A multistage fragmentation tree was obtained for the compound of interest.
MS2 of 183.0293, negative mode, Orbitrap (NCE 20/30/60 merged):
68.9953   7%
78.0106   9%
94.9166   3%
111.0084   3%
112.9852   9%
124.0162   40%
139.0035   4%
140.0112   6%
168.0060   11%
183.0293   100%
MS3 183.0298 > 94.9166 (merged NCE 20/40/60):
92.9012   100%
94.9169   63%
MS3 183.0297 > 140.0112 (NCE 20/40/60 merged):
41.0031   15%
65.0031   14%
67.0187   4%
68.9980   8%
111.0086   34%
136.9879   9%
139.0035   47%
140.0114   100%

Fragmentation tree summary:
C8H7O5- -(C2H3O)-> C6H4O4-
- Which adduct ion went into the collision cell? [M-H]-
- What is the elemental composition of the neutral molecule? C8H8O5
- What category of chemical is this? Benzene and substituted derivatives / Benzoic acids and derivatives
- Name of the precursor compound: Methyl gallate
- Report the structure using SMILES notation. COC(=O)c1cc(O)c(O)c(O)c1
- Natural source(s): Haematoxylum campechianum, Paeonia emodi and 57 more
